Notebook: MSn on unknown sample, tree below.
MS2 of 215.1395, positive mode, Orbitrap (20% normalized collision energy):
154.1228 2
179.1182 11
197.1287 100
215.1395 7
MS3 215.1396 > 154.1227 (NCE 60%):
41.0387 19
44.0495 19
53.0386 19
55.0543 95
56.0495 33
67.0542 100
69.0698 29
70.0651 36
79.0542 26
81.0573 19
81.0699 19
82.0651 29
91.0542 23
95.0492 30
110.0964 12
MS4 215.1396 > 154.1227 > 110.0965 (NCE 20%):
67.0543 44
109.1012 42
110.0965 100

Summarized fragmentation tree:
C10H19N2O3+ -(CH3NO2)-> C9H16NO+ -(C2H4O)-> C7H12N+
ADDUCT	[M+H]+
FORMULA	C10H18N2O3
NP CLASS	Alkaloids; Histidine alkaloids
SMILES	CC1NC(=O)NC1CCCCCC(=O)O
NAME	d-Desthiobiotin
REPORTED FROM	Escherichia coli
